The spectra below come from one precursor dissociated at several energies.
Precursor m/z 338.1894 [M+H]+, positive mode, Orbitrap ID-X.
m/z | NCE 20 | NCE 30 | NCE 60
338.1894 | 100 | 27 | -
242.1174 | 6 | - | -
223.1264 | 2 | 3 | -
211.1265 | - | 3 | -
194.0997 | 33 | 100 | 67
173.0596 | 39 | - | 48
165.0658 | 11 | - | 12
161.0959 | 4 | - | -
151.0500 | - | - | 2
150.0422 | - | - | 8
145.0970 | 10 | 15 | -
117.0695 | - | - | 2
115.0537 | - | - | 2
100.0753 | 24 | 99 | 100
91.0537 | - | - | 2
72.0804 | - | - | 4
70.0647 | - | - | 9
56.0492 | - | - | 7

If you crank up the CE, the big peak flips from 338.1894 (C17H28N3O2S+) to 100.0753 (C5H10NO+).
- Formula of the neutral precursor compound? C17H27N3O2S
- Output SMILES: C1CN(CC(=O)NCCc2nc(C3CCCCC3)cs2)CCO1
